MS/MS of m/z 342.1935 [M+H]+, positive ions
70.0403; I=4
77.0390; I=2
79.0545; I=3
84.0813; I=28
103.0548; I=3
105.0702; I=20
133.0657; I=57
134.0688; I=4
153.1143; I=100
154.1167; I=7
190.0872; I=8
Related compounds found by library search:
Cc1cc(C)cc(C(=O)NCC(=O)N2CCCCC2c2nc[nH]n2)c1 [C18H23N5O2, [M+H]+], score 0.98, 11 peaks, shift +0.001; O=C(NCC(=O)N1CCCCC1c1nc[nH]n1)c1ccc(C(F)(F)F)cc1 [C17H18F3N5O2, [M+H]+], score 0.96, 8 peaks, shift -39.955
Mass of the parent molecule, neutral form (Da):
341.1852
Deduce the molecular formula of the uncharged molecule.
C18H23N5O2
Write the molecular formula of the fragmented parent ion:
C18H24N5O2+
Which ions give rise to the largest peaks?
190.0872 C11H12NO2+, 153.1143 C7H13N4+, 133.0657 C9H9O+, 105.0702 C8H9+, 84.0813 C5H10N+
Resolved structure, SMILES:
Cc1ccc(C(=O)NCC(=O)N2CCCCC2c2nc[nH]n2)cc1C
Instrument:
Bruker timsTOF Pro 2
CE:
20/40/60 eV combined
CCS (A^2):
186.5
